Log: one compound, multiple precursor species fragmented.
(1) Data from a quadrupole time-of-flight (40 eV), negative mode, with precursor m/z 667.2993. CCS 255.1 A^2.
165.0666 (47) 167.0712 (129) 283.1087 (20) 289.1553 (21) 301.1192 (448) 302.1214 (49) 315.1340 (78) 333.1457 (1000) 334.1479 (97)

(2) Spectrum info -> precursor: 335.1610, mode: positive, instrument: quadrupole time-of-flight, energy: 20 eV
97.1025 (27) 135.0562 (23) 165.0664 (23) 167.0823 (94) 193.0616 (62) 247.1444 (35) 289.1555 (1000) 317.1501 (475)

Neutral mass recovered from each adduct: 334.1533 from 667.2993 as [2M-H]-, 334.1537 from 335.1610 as [M+H]+.
Question: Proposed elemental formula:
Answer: C17H22N2O5
Question: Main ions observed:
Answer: from the [2M-H]- precursor, 333.1457 C17H21N2O5-; 315.1340 C17H19N2O4-; 301.1192 C16H17N2O4-; 167.0712 C9H11O3-; 165.0666 C8H9N2O2-
Question: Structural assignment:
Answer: N(C(=O)OC)c1ccc(NC(=O)CC2(C(=O)O)CCCCC2)cc1
